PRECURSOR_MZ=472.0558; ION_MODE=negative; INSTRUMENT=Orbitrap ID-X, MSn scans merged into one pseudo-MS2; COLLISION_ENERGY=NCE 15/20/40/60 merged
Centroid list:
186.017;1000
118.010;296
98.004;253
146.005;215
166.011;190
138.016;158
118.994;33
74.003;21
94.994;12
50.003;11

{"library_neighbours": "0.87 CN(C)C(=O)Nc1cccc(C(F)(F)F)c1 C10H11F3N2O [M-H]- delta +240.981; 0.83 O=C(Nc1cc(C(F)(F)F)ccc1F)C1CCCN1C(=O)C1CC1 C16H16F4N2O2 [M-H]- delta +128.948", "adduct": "[M-H]-", "neutral_mass": "473.0633", "formula": "C20H13F6N3O2S", "class": "Benzene and substituted derivatives / Benzoic acids and derivatives", "smiles": "c1cc(C(=O)NC(C)(C#N)COc2cc(C#N)ccc2C(F)(F)F)ccc1SC(F)(F)F", "name": "Monepantel"}
